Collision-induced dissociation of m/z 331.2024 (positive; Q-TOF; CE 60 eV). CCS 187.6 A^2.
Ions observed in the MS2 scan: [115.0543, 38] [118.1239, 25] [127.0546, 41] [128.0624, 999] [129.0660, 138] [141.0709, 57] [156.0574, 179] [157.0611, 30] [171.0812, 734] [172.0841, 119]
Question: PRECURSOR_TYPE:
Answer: [M+H]+
Question: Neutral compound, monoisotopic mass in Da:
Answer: 330.1943
Question: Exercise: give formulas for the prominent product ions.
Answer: 171.0812 C12H11O+; 156.0574 C11H8O+; 141.0709 C11H9+; 128.0624 C10H8+; 127.0546 C10H7+; 115.0543 C9H7+
Question: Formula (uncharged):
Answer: C19H26N2O3
Question: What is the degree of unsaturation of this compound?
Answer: 8
Question: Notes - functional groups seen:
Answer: alcohol, methoxy, urea, benzene ring
Question: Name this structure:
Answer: 3-(2-hydroxypropyl)-1-[(6-methoxynaphthalen-2-yl)methyl]-3-(propan-2-yl)urea
Question: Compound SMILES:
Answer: COc1ccc2cc(CNC(=O)N(CC(C)O)C(C)C)ccc2c1
